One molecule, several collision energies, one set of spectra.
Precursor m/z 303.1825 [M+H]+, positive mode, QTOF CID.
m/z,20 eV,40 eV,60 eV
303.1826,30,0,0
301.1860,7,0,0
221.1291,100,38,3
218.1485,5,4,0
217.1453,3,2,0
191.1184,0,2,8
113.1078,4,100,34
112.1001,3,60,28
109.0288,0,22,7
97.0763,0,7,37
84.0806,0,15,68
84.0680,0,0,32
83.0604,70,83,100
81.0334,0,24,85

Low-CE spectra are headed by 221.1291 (C12H17N2O2+); high-CE spectra are headed by 83.0604 (C4H7N2+).
Q: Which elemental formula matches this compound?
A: C16H22N4O2
Q: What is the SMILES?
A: CCN1CCN(C(=O)Cc2ccoc2)CC1c1nccn1C
Q: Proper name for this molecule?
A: 1-[4-ethyl-3-(1-methyl-1H-imidazol-2-yl)piperazin-1-yl]-2-(furan-3-yl)ethan-1-one
